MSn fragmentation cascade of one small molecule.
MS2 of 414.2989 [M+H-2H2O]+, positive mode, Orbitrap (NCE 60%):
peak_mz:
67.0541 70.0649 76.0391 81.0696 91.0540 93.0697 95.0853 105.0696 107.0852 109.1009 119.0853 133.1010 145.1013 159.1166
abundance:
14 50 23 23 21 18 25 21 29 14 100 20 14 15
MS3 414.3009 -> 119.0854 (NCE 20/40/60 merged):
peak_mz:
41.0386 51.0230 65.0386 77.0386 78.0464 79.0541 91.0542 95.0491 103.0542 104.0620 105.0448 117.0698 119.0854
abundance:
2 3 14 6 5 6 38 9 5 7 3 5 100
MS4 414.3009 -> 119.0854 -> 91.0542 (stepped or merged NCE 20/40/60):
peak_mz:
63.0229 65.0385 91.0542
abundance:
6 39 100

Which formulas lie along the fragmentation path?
C26H40NO3+ -(C17H29NO3)-> C9H11+ -(C2H4)-> C7H7+
Molecular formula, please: C26H43NO5
Class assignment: Lipids and lipid-like molecules > Steroids and steroid derivatives > Bile acids, alcohols and derivatives
What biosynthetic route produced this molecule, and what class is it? Terpenoids / Steroids / Cholane steroids
Structure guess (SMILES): CC(CCC(=O)NCC(=O)O)C1CCC2C3C(O)CC4CC(O)CCC4(C)C3CCC12C
